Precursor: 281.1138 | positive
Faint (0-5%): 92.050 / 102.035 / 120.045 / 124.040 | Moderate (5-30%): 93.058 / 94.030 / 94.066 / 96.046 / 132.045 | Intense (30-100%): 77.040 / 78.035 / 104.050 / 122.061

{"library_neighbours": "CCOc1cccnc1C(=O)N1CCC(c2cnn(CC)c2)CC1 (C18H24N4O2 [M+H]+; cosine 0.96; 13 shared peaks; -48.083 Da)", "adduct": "[M+H]+", "formula": "C13H16N2O5", "fragments": "122.061 C7H8NO+, 104.050 C7H6N+, 94.066 C6H8N+, 94.030 C5H4NO+, 78.035 C5H4N+", "rdbe": "7", "groups": "carboxylic acid, amide, pyridine, morpholine", "smiles": "CCOc1cccnc1C(=O)N1CCOC(C(=O)O)C1", "instrument": "Bruker timsTOF Pro 2", "collision_energy": "60 eV", "ccs": "158.3"}
